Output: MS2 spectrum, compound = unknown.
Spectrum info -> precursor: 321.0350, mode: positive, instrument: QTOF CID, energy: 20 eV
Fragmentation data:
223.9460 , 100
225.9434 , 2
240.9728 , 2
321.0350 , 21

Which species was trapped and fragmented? [M+H]+. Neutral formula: C13H13BrN4O. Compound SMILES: O=C(NC1CC=CCC1)c1cnn2cc(Br)cnc12.
